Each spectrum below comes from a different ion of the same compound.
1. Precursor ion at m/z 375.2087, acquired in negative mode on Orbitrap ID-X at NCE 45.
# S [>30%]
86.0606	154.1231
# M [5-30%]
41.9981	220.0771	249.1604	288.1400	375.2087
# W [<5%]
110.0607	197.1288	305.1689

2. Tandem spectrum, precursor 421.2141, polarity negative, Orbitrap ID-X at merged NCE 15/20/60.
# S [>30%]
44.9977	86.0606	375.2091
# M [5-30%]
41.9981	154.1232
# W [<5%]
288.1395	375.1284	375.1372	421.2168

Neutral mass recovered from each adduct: 376.2160 from 375.2087 as [M-H]-, 376.2159 from 421.2141 as [M+HCOO]-.
1. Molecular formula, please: C21H29FN2O3
2. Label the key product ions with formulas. from the [M-H]- precursor, 288.1400 C17H19FNO2-; 249.1604 C14H21N2O2-; 154.1231 C9H16NO-; 86.0606 C4H8NO-; 41.9981 CNO-
3. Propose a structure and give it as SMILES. CC(C)C(=O)N1CCC(C(=O)NC2(c3ccc(F)cc3)CCOCC2)CC1
